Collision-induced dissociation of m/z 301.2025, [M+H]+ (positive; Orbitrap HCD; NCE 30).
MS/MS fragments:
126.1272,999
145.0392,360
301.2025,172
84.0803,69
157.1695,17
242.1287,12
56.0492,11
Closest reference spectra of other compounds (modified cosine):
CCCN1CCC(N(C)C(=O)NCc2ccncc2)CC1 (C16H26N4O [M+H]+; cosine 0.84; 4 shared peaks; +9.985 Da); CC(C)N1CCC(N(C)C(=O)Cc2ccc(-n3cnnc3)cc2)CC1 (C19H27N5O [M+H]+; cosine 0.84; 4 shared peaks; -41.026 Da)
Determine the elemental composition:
C17H24N4O
What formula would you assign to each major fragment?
145.0392 C8H5N2O+; 126.1272 C8H16N+; 84.0803 C5H10N+
Putative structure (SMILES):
O=C(c1cnc2[nH]ccc2c1)N(C)C1CCN(C(C)C)CC1
